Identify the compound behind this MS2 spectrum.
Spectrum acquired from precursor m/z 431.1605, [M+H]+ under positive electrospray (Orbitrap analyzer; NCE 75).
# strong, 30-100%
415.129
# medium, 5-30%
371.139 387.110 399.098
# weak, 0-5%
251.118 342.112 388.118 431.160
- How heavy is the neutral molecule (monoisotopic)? 430.1529
- Parent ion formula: C25H23N2O5+
- Major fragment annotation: 415.129 C24H19N2O5+; 388.118 C23H18NO5+; 387.110 C23H17NO5+; 371.139 C23H19N2O3+; 342.112 C22H16NO3+
- What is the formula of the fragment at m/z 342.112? C22H16NO3+
- Which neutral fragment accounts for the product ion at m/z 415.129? CH4
- Proposed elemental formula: C25H22N2O5
- Ring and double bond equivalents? 16
- Substructure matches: carboxylic acid; lactone; aniline nitrogen; benzene ring
- Structure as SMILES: CN(C)c1ccc2c(c1)Oc1cc(N(C)C)ccc1C21OC(=O)c2cc(C(=O)O)ccc21
